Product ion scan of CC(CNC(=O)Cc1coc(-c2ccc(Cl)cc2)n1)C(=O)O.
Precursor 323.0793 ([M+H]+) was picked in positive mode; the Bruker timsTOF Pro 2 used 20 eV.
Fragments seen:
86.061 3 C4H8NO+
104.072 4 C4H10NO2+
137.015 2
192.022 14 C10H7ClNO+
219.033 8 C11H8ClN2O+
220.017 85 C11H7ClNO2+
238.027 10
249.044 45 C12H10ClN2O2+
260.048 4 C14H11ClNO2+
277.075 4 C14H14ClN2O2+
288.043 16 C15H11ClNO3+
305.069 100 C15H14ClN2O3+
323.081 70 C15H16ClN2O4+
Ion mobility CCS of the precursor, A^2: 177.1
